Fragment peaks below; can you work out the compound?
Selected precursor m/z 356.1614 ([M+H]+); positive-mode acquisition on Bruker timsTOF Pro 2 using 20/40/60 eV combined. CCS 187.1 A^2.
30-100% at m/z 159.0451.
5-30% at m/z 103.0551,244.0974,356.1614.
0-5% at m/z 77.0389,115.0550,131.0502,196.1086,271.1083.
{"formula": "C19H21N3O4", "smiles": "Cc1c(C(=O)N2CCOCC2c2nnc(C(C)C)o2)oc2ccccc12"}
